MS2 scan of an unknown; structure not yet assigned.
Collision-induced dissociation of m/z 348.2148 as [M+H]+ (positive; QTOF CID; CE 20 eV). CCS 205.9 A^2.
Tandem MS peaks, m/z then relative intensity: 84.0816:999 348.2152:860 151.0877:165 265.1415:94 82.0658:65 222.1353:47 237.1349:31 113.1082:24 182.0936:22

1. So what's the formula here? C16H25N7O2
2. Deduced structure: CC(NC(=O)c1cn(C2CCNCC2)nn1)c1nc(C(C)(C)C)no1
